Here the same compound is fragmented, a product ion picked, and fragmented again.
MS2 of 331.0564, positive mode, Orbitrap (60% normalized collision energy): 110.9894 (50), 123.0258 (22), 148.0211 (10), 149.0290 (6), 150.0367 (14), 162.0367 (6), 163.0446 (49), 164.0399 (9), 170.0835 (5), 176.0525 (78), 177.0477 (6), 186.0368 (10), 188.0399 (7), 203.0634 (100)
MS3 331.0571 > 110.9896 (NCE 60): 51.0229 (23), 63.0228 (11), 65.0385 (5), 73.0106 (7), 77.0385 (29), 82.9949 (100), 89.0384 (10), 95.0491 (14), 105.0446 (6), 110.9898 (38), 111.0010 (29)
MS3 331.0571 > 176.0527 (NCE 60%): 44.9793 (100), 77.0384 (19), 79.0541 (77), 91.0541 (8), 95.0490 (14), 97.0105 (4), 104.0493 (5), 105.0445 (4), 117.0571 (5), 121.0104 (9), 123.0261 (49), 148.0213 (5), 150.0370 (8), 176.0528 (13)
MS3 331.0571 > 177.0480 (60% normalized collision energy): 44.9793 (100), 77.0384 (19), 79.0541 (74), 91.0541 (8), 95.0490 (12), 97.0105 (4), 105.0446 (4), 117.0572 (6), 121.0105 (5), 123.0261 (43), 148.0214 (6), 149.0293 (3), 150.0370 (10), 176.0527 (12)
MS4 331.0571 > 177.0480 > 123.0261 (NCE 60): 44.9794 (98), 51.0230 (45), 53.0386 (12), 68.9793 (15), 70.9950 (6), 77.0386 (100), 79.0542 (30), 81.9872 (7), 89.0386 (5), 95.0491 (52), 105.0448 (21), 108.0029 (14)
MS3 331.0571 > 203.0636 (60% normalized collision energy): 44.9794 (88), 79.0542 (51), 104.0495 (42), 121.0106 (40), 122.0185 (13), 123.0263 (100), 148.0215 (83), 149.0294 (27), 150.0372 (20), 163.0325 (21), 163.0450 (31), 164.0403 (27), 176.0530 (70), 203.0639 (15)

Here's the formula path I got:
C16H15N2O2S2+ -(C11H12N2OS)-> C5H3OS+
C16H15N2O2S2+ -(C6H5NO2S)-> C10H10NS+
C16H15N2O2S2+ -(C7H6O2S)-> C9H9N2S+ -(C2H2N2)-> C7H7S+
C16H15N2O2S2+ -(C5H4O2S)-> C11H11N2S+
PRECURSOR_TYPE: [M+H]+. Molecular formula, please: C16H14N2O2S2. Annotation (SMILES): Cc1cccc2sc(N3CC(OC(=O)c4ccsc4)C3)nc12.
